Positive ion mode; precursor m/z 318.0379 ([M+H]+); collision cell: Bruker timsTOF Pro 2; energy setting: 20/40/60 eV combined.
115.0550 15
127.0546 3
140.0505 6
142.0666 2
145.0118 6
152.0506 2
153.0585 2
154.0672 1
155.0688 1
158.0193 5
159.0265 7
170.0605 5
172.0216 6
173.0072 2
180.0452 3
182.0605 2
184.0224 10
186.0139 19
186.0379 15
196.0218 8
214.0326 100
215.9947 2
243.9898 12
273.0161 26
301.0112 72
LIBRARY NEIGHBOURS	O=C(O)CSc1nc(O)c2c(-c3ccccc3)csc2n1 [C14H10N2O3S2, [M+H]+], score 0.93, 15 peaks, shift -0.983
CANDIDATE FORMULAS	C10H8FN3O8 (+3.4 ppm), C14H11N3O2S2 (+4.3 ppm), C16H9F2NO2S (-5.0 ppm), C10H7F3N5O2P (+5.3 ppm); 77 CHNOPSFCl formulas within 10 ppm
FORMULA	C14H11N3O2S2
FRAGMENTS	301.0112 C14H9N2O2S2+; 273.0161 C13H9N2OS2+; 243.9898 C12H6NOS2+; 196.0218 C12H6NS+
SMILES	c1ccc(-c2csc3nc(SCC(N)=O)nc(O)c23)cc1
